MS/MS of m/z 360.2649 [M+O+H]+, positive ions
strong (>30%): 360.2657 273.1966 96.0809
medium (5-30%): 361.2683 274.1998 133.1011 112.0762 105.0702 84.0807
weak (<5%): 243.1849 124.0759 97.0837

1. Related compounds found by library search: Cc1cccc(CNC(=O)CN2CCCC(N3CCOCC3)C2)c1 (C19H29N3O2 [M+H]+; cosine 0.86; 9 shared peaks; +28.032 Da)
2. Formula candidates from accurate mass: C21H33N3O (+1.0 ppm), C11H31F2N9O (+2.2 ppm), C19H38NO2P (-3.8 ppm), C20H38ClNO (-4.3 ppm), C18H37N3OS (-8.8 ppm); 8 CHNOPSFCl formulas within 10 ppm
3. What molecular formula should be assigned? C21H33N3O
4. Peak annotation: 273.1966 C17H25N2O+; 105.0702 C8H9+; 96.0809 C6H10N+
5. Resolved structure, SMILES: Cc1ccccc1CC(C)NC(=O)CN1CCCC(N2CCCC2)C1
6. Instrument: Bruker timsTOF Pro 2
7. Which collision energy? stepped 20/40/60 eV
8. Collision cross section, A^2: 186.6
